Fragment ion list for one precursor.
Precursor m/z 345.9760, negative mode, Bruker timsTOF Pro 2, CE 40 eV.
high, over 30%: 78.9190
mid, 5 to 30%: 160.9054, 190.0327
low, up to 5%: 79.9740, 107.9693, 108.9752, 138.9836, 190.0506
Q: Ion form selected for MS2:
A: [M-H]-
Q: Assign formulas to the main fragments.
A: 190.0327 C10H8NOS-, 160.9054 C4H2BrS-, 107.9693 C5OS-, 78.9190 Br-
Q: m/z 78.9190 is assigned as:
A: Br-
Q: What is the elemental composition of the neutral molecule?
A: C12H14BrNO4S
Q: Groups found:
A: carboxylic acid; amide; methoxy; pyrrolidine; thiophene; aryl bromide
Q: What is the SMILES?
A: COCC1(C(=O)O)CCCN1C(=O)c1sccc1Br
